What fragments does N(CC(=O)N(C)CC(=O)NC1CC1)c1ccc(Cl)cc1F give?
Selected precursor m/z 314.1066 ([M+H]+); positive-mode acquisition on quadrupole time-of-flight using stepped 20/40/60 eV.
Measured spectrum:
158.0174 100
129.1028 63
257.0489 31
111.0003 21
100.0398 21
229.0549 13
72.0445 8
169.0978 6
75.0226 5
129.9978 3
122.0405 3
Ion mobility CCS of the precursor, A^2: 171.5
